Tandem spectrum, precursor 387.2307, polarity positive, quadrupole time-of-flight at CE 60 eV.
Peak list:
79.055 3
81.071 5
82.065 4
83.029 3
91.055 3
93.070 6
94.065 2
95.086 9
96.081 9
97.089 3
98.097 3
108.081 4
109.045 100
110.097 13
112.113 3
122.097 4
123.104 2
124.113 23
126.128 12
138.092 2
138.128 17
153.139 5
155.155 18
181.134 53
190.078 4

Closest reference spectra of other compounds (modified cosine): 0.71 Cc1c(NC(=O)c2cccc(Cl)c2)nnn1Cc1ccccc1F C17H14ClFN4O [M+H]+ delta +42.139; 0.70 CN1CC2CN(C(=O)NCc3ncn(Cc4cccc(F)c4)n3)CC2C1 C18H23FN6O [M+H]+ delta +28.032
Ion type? [M+H]+
Neutral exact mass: 386.2230
Molecular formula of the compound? C20H27FN6O
Suggested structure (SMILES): C1CCN(C)CC12CCN(C(=O)NCc1ncn(Cc3cccc(F)c3)n1)C2
